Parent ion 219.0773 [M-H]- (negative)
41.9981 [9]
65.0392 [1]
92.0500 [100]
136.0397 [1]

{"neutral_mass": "220.0848", "candidate_formulas": "C9H14F2N2S (0.0 ppm), C11H12N2O3 (-1.0 ppm), C6H13ClN6O (+2.9 ppm), C6H12F4N2O2 (+4.9 ppm)", "formula": "C11H12N2O3", "diagnostic_ions": "41.9981 = cyanate", "groups": "carboxylic acid; urea; benzene ring", "smiles": "O=C(Nc1cccc(C(=O)O)c1)NC1CC1", "instrument": "Orbitrap ID-X", "collision_energy": "NCE 60%"}
